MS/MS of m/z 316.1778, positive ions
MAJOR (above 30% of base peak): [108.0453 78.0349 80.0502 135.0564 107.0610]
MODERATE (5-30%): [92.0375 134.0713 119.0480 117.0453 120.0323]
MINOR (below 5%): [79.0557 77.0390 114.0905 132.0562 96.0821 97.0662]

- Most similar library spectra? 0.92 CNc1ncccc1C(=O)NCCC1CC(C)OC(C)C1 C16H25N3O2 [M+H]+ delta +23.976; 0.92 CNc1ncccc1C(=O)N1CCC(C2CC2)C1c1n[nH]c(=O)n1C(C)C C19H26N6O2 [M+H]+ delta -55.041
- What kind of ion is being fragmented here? [M+H]+
- What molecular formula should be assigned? C16H21N5O2
- Write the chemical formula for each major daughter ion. 135.0564 C7H7N2O+, 134.0713 C7H8N3+, 117.0453 C7H5N2+, 108.0453 C6H6NO+, 107.0610 C6H7N2+, 92.0375 C5H4N2+, 80.0502 C5H6N+, 78.0349 C5H4N+
- Contained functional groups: amide; alcohol; pyridine; imidazole
- Assigned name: rac-N-[(1R,2R)-2-hydroxy-4-[(1H-imidazol-1-yl)methyl]cyclopentyl]-2-(methylamino)pyridine-3-carboxamide
- Tentative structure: CNc1ncccc1C(=O)NC1CC(Cn2ccnc2)CC1O
- MS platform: Bruker timsTOF Pro 2
- Collision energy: 60 eV
- Collision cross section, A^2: 173.1
